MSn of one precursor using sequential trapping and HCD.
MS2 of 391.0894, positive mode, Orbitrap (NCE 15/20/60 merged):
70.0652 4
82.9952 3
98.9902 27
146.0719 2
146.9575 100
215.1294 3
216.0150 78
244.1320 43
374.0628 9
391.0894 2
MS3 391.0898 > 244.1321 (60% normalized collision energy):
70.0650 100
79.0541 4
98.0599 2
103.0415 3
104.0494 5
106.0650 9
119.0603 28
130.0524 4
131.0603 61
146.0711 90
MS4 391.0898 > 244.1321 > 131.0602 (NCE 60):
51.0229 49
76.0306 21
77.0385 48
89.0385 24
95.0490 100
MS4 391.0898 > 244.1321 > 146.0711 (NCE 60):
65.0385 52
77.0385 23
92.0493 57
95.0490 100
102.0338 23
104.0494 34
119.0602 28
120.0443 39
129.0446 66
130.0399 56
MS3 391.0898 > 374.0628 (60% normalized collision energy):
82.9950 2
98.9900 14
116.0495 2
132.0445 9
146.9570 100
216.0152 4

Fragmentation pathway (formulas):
C17H19N4O3S2+ -(H3N)-> C17H16N3O3S2+
Which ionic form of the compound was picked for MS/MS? [M+H]+
Assigned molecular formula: C17H18N4O3S2
Candidate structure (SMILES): NCc1ccc(-c2noc(C3CCCN3S(=O)(=O)c3cccs3)n2)cc1
